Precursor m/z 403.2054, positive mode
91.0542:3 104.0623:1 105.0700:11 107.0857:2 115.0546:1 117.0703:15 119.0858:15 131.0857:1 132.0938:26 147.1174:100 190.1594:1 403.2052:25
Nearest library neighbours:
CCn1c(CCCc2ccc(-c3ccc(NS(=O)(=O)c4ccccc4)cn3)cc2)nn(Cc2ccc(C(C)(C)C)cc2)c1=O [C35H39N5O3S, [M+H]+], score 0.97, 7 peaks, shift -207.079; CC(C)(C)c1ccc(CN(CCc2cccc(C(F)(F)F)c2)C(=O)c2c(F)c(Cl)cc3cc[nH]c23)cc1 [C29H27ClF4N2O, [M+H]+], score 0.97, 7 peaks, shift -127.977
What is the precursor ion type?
[M+H]+
Based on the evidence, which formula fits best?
C22H30N2O3S
Please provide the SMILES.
c1cc(C)c(NC(=O)CN(C)Cc2ccc(C(C)(C)C)cc2)cc1S(C)(=O)=O
MS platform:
Bruker timsTOF Pro 2
Energy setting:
stepped 20/40/60 eV
Collision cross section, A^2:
201.2
